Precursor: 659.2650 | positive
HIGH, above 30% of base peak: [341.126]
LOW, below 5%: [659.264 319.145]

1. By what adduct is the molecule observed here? [2M+Na]+
2. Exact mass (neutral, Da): 318.1368
3. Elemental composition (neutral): C20H18N2O2
4. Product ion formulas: 341.126 C20H18N2NaO2+
5. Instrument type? Bruker timsTOF Pro 2
6. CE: stepped 20/40/60 eV
7. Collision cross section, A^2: 250.7
